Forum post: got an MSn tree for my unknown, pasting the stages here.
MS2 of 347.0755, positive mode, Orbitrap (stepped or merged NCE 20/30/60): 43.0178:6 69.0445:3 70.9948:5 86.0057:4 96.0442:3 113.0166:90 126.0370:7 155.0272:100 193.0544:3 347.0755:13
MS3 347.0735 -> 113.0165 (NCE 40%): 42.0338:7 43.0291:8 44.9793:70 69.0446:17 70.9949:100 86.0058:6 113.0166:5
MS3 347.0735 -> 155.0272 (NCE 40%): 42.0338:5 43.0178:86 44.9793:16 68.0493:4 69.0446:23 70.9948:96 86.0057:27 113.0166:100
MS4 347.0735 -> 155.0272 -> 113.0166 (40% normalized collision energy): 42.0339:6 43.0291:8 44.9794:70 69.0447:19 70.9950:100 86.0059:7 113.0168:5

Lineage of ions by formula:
C14H15N6OS2+ -(C10H10N4OS)-> C4H5N2S+
C14H15N6OS2+ -(C8H8N4S)-> C6H7N2OS+ -(C2H2O)-> C4H5N2S+
1. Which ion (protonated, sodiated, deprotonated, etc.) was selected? [M+H]+
2. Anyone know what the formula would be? C14H14N6OS2
3. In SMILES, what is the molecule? CC(=O)Nc1nc(CSc2nnc(-c3ccncc3)n2C)cs1
4. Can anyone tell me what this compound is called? N-[4-({[4-methyl-5-(pyridin-4-yl)-4H-1,2,4-triazol-3-yl]sulfanyl}methyl)-1,3-thiazol-2-yl]acetamide
